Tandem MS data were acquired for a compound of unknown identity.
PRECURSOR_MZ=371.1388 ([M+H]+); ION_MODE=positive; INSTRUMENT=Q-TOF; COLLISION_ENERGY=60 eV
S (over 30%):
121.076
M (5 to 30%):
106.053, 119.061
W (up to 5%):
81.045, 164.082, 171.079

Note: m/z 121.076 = C7H9N2+
Which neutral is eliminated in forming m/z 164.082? C10H10ClN3
Which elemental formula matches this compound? C18H19ClN6O
Rings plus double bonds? 12
Annotated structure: n1ccn2c1CC(NC(=O)c1nc(-n3nc(C)cc3C)ccc1Cl)CC2
